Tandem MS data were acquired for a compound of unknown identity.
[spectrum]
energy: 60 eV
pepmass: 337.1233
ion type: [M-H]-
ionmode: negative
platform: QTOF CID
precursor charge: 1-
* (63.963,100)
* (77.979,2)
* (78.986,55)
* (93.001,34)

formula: C16H22N2O4S
smiles: CCS(=O)(=O)CCNC(=O)c1ccc(N2CCCCC2=O)cc1
